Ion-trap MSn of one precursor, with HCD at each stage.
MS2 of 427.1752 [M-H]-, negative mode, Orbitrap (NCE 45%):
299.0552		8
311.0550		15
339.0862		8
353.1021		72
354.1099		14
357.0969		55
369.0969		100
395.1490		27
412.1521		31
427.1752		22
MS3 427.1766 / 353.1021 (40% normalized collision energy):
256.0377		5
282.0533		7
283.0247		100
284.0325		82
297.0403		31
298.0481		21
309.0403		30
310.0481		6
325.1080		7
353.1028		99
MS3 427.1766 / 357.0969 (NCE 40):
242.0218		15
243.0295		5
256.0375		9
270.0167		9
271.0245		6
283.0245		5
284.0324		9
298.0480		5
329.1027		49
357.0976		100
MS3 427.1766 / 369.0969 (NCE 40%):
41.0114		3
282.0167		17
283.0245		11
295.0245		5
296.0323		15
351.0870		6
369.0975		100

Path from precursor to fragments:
C24H27O7-, minus C4H10O gives C20H17O6-
C24H27O7-, minus C5H10 gives C19H17O7-
C24H27O7-, minus C4H10 gives C20H17O7-
FORMULA	C24H28O7
CLASS	Benzopyrans
NP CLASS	Shikimates and Phenylpropanoids; Xanthones
SMILES	COc1c(O)cc2oc3cc(O)c(CCC(C)(C)O)c(O)c3c(=O)c2c1CC=C(C)C
NAME	Cratoxylone
